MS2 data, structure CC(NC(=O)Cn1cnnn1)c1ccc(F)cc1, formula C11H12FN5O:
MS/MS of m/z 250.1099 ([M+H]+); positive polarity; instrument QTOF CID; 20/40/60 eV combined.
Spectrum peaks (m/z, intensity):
| m/z | rel. int. |
|---|---|
| 123.0607 | 100 |
| 121.0488 | 4 |
| 121.0433 | 3 |
| 117.0725 | 3 |
| 117.0703 | 3 |
| 103.0546 | 45 |
| 103.0508 | 9 |
| 102.0433 | 2 |
| 100.0502 | 3 |
| 77.0390 | 15 |
CCS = 163.4
